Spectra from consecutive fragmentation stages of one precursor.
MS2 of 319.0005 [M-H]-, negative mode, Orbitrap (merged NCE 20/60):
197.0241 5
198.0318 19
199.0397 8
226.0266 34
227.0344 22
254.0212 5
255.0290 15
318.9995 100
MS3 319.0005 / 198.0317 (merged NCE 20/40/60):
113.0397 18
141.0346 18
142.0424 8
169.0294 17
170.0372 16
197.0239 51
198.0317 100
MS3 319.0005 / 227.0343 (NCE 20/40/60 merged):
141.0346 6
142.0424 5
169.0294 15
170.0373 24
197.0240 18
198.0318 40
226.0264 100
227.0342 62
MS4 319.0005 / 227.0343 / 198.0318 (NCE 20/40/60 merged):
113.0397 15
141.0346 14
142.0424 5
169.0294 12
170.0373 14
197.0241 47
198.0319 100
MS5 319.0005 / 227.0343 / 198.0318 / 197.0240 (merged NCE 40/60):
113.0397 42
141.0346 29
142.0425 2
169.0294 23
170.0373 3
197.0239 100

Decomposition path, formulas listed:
C15H8ClO6-, minus C2HClO2 gives C13H7O4-, minus CHO gives C12H6O3-, minus H gives C12H5O3-
1. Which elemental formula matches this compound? C15H9ClO6
2. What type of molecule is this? Anthracenes / Anthraquinones
3. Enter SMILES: O=C1c2cc(CO)cc(O)c2C(=O)c2c1cc(O)c(Cl)c2O
